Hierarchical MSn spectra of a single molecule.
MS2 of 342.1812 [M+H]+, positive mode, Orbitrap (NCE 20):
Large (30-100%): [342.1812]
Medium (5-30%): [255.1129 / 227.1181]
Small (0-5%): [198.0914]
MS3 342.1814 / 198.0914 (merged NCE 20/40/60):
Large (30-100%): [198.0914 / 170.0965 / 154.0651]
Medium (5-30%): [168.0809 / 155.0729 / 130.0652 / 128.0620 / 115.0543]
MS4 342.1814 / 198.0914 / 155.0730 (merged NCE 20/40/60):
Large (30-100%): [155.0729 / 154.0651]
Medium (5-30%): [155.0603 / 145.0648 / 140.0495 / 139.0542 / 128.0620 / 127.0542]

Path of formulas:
C19H24N3O3+, minus C6H12N2O2 gives C13H12NO+, minus C2H3O gives C11H9N+
Q: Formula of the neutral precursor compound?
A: C19H23N3O3
Q: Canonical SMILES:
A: CCc1nc2ccccc2c(C(=O)NCC(=O)N2CCOCC2)c1C
